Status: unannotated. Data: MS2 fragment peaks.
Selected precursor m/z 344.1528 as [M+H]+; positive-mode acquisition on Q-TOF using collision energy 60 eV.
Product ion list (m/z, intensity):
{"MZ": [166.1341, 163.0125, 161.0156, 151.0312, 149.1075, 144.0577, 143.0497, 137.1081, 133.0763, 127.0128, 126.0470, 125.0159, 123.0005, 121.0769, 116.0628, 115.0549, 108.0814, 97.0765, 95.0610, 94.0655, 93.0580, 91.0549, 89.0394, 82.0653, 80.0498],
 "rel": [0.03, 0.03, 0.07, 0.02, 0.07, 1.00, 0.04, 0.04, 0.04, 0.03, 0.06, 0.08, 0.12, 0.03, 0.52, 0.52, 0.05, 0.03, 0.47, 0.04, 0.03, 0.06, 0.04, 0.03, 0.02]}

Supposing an [M+H]+ ion, M works out to 344.1528 - 1.0073 = 343.1455 Da.
There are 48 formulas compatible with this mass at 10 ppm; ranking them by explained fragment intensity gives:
C18H22N3O2P +1.6 ppm, 94%
C14H19F2N5O3 -0.2 ppm, 92%
C19H22ClN3O +1.1 ppm, 92%
C15H23FN3O3P -1.7 ppm, 92%
Fragment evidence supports C19H22ClN3O and C18H22N3O2P equally; accepted formula C19H22ClN3O at +1.1 ppm with RDBE 10.
Major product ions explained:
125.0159 C7H6Cl+, loss of C12H17N3O; chlorobenzyl
123.0005 C7H4Cl+, loss of C12H19N3O
116.0628 C9H8+, loss of C10H15ClN3O
115.0549 C9H7+, loss of C10H16ClN3O
95.0610 C5H7N2+, loss of C14H16ClNO
Formula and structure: C19H22ClN3O; C1CN(C(=O)C2CC2c2cccc(Cl)c2)CC1Cc1cnn(C)c1
